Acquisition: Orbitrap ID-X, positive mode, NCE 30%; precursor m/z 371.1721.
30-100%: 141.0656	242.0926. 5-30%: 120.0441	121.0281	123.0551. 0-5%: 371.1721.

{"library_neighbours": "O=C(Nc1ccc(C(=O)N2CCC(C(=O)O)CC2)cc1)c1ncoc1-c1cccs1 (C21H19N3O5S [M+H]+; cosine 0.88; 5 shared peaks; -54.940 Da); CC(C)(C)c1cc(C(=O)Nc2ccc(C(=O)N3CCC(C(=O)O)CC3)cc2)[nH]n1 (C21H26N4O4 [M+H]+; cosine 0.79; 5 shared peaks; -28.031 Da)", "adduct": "[M+H]+", "neutral_mass": "370.1641", "formula": "C19H22N4O4", "precursor_ion": "C19H23N4O4+", "fragments": "242.0926 C13H12N3O2+; 123.0551 C6H7N2O+; 121.0281 C7H5O2+; 120.0441 C7H6NO+", "smiles": "C1CC(C(=O)O)CCN1C(=O)c1ccc(NC(=O)c2cc(C)n(C)n2)cc1"}
